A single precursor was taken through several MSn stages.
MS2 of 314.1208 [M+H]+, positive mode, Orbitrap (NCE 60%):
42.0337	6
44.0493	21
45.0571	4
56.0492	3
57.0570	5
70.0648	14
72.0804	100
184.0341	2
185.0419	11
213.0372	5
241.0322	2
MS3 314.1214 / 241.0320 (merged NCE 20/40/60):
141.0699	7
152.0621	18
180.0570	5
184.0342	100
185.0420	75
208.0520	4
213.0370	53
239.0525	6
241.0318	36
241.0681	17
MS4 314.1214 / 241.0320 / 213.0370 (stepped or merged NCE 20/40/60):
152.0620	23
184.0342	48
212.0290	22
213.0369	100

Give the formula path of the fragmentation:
C18H20NO2S+, minus C4H11N gives C14H9O2S+, minus CO gives C13H9OS+
FORMULA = C18H19NO2S
SMILES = CN(C)CCOc1ccc2c(c1)Sc1ccccc1CC2=O
NAME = 7-[2-(dimethylamino)ethoxy]dibenzo[b,f]thiepin-10(11H)-one
